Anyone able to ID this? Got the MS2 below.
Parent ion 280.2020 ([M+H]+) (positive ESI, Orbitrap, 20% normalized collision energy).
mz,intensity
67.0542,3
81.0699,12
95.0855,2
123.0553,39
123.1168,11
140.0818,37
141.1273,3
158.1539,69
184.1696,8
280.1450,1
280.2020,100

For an [M+H]+ ion, the uncharged species has mass 280.2020 - 1.0073 = 279.1947 Da.
There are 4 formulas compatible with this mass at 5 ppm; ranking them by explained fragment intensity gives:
C15H25N3O2 +0.2 ppm, 100%
C12H26FN3O3 -3.9 ppm, 44%
C8H25N9S -2.3 ppm, 9%
Most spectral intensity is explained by C15H25N3O2; it sits at +0.2 ppm with RDBE 5.
Fragment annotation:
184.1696 C11H22NO+, loss of C4H4N2O
158.1539 C9H20NO+, loss of C6H6N2O
140.0818 C6H10N3O+, loss of C9H16O
123.1168 C9H15+, loss of C6H11N3O2
123.0553 C6H7N2O+, loss of C9H19NO
81.0699 C6H9+, loss of C9H17N3O2
Which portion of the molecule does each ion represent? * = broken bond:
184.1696 *C(C)NC(CCO)C1CCCCC1
158.1539 *NC(CCO)C1CCCCC1
140.0818 *NC(C)c1ccc(=O)[nH]n1
123.1168 *CCC(*)C1CCCCC1
Note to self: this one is CC(NC(CCO)C1CCCCC1)c1ccc(=O)[nH]n1, C15H25N3O2.
